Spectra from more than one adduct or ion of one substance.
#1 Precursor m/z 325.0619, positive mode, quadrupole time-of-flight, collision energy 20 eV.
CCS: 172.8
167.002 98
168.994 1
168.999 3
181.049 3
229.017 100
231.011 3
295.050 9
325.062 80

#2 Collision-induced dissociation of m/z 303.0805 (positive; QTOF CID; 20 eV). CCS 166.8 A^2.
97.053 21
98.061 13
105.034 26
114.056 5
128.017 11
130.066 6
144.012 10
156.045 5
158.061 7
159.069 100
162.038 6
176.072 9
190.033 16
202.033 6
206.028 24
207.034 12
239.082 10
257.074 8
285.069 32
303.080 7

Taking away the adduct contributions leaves 302.0727 from 325.0619 as [M+Na]+; 302.0732 from 303.0805 as [M+H]+.
Empirical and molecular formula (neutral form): C15H14N2O3S
Which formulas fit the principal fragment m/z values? from the [M+Na]+ precursor, 229.017 C10H8NNaO2S+, 181.049 C10H8NNaO+, 167.002 C5H6NNaO2S+
SMILES: c1(C)cc(CS(=O)Cc2cc(-c3ccccc3)on2)no1
Exam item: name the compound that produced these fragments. 3-{[(5-methyl-1,2-oxazol-3-yl)methanesulfinyl]methyl}-5-phenyl-1,2-oxazole
